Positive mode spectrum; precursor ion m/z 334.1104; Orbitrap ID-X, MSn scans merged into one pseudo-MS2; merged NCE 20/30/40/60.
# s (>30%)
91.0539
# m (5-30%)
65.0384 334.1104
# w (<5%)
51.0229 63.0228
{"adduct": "[M+H]+", "neutral_mass": "333.1035", "candidate_formulas": "C15H21F2NOS2 (-0.4 ppm), C17H19NO4S (-1.1 ppm), C10H19N7O2S2 (-3.1 ppm); 34 CHNOPSFCl formulas within 5 ppm", "formula": "C17H19NO4S", "fragments": "91.0539 C7H7+", "diagnostic_ions": "91.0539 = benzyl/tropylium", "smiles": "CS(=O)(=O)c1cccc(CC(N)C(=O)OCc2ccccc2)c1"}
